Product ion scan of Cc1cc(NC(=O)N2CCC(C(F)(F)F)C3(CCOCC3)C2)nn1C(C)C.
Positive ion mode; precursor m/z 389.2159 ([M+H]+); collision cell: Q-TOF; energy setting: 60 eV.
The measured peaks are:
mass & norm. int. \\
96.0565 & 63 \\
115.0362 & 31 \\
124.0512 & 1000 \\
135.0426 & 51 \\
141.0514 & 26 \\
164.0694 & 45 \\
164.1079 & 22 \\
166.0990 & 72 \\
177.0893 & 27 \\
178.0850 & 104 \\
206.1158 & 23 \\
224.1264 & 149 \\
